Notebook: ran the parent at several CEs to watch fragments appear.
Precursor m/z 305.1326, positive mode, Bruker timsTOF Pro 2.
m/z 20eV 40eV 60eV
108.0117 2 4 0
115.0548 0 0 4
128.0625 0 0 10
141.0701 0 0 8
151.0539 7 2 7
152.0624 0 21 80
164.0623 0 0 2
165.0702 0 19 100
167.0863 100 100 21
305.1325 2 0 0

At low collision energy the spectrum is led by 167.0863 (C13H11+); at high energy, 165.0702 (C13H9+) takes over.
Fragmented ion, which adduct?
[M+H]+
Which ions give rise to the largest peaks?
167.0863 C13H11+; 165.0702 C13H9+; 152.0624 C12H8+
Which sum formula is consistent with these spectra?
C16H20N2O2S
Structure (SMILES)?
CN(C)S(=O)(=O)N(C)Cc1cccc(-c2ccccc2)c1
